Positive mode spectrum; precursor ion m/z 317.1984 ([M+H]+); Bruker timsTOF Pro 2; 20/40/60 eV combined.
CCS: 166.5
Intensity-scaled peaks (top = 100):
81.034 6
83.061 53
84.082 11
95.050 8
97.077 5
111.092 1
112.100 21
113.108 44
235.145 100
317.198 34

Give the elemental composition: C17H24N4O2
Connectivity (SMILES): c1occc1CCC(=O)N1CCN(CC)C(c2nccn2C)C1
Q: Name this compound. 1-[4-ethyl-3-(1-methyl-1H-imidazol-2-yl)piperazin-1-yl]-3-(furan-3-yl)propan-1-one
